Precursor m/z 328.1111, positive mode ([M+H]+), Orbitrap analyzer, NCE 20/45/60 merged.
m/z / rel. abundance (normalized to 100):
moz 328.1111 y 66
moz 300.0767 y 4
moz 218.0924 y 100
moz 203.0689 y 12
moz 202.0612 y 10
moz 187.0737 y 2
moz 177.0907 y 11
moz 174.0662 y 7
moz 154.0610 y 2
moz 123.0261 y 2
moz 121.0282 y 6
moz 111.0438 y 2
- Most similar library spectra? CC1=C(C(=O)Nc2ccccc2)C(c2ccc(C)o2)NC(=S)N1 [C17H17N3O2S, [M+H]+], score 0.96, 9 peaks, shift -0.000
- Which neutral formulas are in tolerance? C17H17N3O2S (-1.0 ppm), C11H16F3N3O5 (-1.2 ppm), C12H20F2NO5P (-2.7 ppm), C25H13N (-3.0 ppm), C19H18ClNO2 (+3.7 ppm); 30 CHNOPSFCl formulas within 5 ppm
- What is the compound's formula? C17H17N3O2S
- What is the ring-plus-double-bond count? 11
- Canonical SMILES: COc1cc2ncnc(N3CCc4sccc4C3)c2cc1OC
